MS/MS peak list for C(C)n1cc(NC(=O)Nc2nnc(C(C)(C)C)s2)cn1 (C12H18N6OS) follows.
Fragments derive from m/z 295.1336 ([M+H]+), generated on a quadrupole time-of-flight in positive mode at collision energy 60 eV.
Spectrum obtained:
75.001:39 82.040:10[C3H4N3+] 84.985:7[C2HN2S+] 85.969:6 95.060:5[C5H7N2+] 102.012:100[C2H4N3S+] 110.035:70[C4H4N3O+] 110.071:4[C5H8N3+] 127.992:39[C3H2N3OS+] 128.028:19 138.067:10[C6H8N3O+] 142.044:10[C5H8N3S+] 143.052:16 158.075:16[C6H12N3S+] 184.053:5[C7H10N3OS+]
Ion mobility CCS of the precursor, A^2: 175.3
